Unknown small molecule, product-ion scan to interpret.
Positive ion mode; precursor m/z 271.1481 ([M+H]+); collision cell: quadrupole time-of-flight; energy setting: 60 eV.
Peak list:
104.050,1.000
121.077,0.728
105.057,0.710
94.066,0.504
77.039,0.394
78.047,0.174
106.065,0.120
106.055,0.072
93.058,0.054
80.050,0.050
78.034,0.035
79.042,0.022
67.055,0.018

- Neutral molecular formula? C13H22N2O2S
- SMILES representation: CCC(CC)Nc1ccc(C)c(NS(C)(=O)=O)c1
